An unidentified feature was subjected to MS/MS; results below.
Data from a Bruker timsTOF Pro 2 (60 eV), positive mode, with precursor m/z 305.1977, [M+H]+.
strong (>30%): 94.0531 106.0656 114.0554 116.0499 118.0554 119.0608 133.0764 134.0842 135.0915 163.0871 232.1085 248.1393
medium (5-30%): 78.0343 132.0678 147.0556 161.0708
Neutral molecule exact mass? 304.1899
Formula, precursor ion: C16H25N4O2+
Proposed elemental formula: C16H24N4O2
Number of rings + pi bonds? 7
Write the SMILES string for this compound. CC1CN(c2cc(C(=O)N3CCOCC3)ccn2)CC(C)N1
